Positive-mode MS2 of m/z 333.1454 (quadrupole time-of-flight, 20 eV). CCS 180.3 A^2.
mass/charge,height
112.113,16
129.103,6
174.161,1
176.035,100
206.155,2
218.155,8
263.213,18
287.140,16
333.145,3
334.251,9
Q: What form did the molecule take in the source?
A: [M+H]+
Q: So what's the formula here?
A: C17H20N2O5
Q: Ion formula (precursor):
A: C17H21N2O5+
Q: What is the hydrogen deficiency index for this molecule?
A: 9
Q: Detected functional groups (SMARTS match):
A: carboxylic acid; amide; lactam; benzene ring
Q: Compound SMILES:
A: c12cc(C(=O)NC3(C(=O)O)CCC(C)CC3)ccc1OCC(=O)N2
